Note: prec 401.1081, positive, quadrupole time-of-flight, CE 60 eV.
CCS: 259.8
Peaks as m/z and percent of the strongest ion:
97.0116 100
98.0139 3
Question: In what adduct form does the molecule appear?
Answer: [M+H]+
Question: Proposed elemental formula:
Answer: C19H17FN4O3S
Question: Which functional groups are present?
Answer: alcohol; benzene ring; thiophene; pyrazole; pyrimidine; aryl fluoride
Question: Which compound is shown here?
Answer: 1-(4-fluorophenyl)-5-{2-hydroxy-3-[(thiophen-2-yl)methoxy]propyl}-1H,4H,5H-pyrazolo[3,4-d]pyrimidin-4-one
Question: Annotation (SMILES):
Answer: O=c1c2cnn(-c3ccc(F)cc3)c2ncn1CC(O)COCc1cccs1
